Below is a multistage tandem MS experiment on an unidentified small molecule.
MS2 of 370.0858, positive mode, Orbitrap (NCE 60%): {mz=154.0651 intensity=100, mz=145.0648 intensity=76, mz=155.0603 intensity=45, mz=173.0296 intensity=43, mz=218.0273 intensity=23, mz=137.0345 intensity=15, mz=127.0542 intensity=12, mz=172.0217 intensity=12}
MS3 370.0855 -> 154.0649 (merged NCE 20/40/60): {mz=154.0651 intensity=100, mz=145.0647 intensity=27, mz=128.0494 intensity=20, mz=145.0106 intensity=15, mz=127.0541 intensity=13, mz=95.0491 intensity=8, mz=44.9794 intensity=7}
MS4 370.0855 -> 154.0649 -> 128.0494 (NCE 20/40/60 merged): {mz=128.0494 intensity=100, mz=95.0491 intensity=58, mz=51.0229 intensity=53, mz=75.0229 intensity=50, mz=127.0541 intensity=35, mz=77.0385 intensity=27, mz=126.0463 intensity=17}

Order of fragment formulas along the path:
C18H16N3O4S+ -(C7H8N2O4S)-> C11H8N+ -(C2H2)-> C9H6N+
{"adduct": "[M+H]+", "formula": "C18H15N3O4S", "smiles": "COc1ncccc1NC(=O)CN1c2cccc3cccc(c23)S1(=O)=O"}
